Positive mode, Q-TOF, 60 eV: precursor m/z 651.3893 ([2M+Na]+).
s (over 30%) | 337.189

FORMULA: C19H26N2O2
FRAGMENTS: 337.189 C19H26N2NaO2+
RDBE: 8
